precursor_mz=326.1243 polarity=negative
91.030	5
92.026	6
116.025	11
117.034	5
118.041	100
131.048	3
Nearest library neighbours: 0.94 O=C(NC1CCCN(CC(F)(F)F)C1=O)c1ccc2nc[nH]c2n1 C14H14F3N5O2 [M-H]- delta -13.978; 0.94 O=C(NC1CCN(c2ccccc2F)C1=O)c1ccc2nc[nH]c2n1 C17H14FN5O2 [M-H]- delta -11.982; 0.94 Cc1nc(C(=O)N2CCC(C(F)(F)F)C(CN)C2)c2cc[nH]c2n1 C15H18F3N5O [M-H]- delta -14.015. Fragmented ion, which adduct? [M-H]-. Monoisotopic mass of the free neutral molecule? 327.1307. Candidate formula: C14H16F3N5O. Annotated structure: c1(C(=O)N2CCC(C(F)(F)F)C(CN)C2)ncnc2[nH]ccc12. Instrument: Bruker timsTOF Pro 2. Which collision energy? 60 eV. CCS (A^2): 174.4.
